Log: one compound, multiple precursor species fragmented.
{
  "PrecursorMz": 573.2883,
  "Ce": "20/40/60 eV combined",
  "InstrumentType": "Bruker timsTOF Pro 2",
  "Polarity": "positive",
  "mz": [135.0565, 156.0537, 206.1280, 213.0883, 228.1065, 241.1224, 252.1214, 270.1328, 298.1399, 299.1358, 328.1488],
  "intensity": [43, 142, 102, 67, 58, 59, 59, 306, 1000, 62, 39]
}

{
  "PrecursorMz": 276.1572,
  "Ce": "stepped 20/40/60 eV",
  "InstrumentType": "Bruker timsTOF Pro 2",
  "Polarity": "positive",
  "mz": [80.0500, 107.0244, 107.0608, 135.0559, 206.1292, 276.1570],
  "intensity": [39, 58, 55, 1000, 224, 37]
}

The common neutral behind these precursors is 275.1495 from 573.2883 as [2M+Na]+; 275.1499 from 276.1572 as [M+H]+.
Which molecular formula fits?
C12H17N7O
Interpreted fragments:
from the [M+H]+ precursor, 206.1292 C11H16N3O+; 135.0559 C7H7N2O+; 107.0608 C6H7N2+; 107.0244 C5H3N2O+; 80.0500 C5H6N+
Candidate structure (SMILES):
CCCC(NC(=O)c1cn2c(n1)CCC2)c1nnn[nH]1
